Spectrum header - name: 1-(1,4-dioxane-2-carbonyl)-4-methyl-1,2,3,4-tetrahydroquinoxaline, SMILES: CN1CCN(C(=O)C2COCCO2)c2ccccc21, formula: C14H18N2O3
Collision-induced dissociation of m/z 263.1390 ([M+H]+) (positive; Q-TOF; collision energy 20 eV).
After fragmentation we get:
Strong: 149.108 [C9H13N2+] | Medium: 87.044 [C4H7O2+], 134.084 [C8H10N2+], 148.100 [C9H12N2+], 173.108 [C11H13N2+], 235.144 [C13H19N2O2+], 263.139 [C14H19N2O3+] | Weak: 147.092 [C9H11N2+], 201.103 [C12H13N2O+]
